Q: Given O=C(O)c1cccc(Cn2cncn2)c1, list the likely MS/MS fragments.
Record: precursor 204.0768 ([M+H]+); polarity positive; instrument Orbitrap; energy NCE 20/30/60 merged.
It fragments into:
strong (over 30%): 135.044. medium (5 to 30%): 77.038 79.054 89.038 91.054 95.049 107.049 204.077. weak (up to 5%): 65.038 105.044.
